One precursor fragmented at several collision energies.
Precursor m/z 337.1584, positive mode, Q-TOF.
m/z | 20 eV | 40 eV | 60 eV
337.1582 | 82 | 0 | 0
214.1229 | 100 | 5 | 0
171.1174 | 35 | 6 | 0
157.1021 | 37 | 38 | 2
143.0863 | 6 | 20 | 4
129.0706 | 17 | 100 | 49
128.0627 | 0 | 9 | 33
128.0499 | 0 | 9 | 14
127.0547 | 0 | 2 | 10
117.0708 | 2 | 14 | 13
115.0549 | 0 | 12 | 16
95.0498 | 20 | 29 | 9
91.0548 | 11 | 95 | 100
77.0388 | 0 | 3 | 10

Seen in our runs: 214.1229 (C14H16NO+) tops the low-energy scan, 91.0548 (C7H7+) tops the high-energy scan.
Q: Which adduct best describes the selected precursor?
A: [M+H]+
Q: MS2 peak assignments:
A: 214.1229 C14H16NO+, 171.1174 C13H15+, 157.1021 C12H13+, 143.0863 C11H11+, 129.0706 C10H9+, 128.0627 C10H8+, 128.0499 C9H6N+, 127.0547 C10H7+
Q: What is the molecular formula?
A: C17H24N2O3S
Q: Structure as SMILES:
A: CS(=O)(=O)CCNC(=O)N1CC(c2ccccc2)C2(CCC2)C1
Q: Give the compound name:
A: N-(2-methanesulfonylethyl)-8-phenyl-6-azaspiro[3.4]octane-6-carboxamide
